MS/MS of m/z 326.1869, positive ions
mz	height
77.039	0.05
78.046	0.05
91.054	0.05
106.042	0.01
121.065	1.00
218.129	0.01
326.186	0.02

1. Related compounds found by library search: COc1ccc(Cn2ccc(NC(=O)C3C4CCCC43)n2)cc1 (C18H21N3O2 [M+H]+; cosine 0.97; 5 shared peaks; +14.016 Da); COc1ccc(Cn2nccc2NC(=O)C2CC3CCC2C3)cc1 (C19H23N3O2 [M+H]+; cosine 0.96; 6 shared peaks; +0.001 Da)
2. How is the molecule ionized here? [M+H-H2O]+
3. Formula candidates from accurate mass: C13H31Cl2N5O (-1.1 ppm), C19H25N3O3 (+1.7 ppm), C12H22FN9O2 (+6.2 ppm), C17H24F3N3O (+8.9 ppm), C24H25NO (-10.0 ppm); 39 CHNOPSFCl formulas within 10 ppm
4. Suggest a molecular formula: C19H25N3O3
5. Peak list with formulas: 121.065 C8H9O+; 91.054 C7H7+; 77.039 C6H5+
6. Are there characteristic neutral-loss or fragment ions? 91.054 = benzyl/tropylium, 77.039 = phenyl
7. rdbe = 9
8. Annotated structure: N1(C(=O)NC(C)c2c(C)noc2C)CCOC(Cc2ccccc2)C1
9. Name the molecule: 2-benzyl-N-[1-(3,5-dimethyl-1,2-oxazol-4-yl)ethyl]morpholine-4-carboxamide
10. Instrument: Bruker timsTOF Pro 2
11. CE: stepped 20/40/60 eV
12. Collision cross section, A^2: 183.8
